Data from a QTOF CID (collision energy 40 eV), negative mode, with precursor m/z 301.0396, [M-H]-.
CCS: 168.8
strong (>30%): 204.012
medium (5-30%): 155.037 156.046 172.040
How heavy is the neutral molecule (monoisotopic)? 302.0474. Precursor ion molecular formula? C13H9N4O3S-. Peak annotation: 204.012 C10H6NO2S-. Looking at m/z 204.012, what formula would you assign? C10H6NO2S-. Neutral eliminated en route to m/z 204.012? C3H3N3O. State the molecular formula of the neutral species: C13H10N4O3S. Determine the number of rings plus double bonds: 11. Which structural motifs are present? aniline nitrogen, sulfonamide, benzene ring. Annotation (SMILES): O=c1nc(CN2c3cccc4cccc(c34)S2(=O)=O)[nH][nH]1.
